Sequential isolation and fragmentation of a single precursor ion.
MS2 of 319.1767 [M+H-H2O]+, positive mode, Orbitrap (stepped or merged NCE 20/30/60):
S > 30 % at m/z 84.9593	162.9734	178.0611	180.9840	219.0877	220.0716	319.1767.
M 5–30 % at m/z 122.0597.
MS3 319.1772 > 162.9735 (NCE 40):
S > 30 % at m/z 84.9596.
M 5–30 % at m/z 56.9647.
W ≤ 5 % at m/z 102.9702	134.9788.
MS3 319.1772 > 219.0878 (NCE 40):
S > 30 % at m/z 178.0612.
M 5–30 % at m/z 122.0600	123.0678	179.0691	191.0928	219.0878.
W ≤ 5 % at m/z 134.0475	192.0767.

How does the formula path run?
C16H23N4O3+ -(C6H12O)-> C10H11N4O2+
{"formula": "C16H24N4O4", "smiles": "CCC(C)C(CO)NC(=O)CCc1c(C)[nH]c2cc(=O)[nH]n2c1=O"}
